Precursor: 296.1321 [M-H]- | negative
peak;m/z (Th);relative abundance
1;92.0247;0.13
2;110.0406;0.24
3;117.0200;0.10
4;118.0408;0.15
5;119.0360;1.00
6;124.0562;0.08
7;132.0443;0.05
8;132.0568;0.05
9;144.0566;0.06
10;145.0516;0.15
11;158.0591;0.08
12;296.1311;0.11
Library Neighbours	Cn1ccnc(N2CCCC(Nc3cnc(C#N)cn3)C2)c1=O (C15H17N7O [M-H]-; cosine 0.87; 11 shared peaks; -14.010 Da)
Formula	C16H16FN5
Groups	aniline nitrogen; nitrile; benzene ring; piperidine; aryl fluoride
Name	5-{[1-(2-fluorophenyl)piperidin-3-yl]amino}pyrazine-2-carbonitrile
Smiles	C1CCN(c2ccccc2F)CC1Nc1cnc(C#N)cn1
Instrument	Bruker timsTOF Pro 2
Collision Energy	40 eV
Ccs	169.6
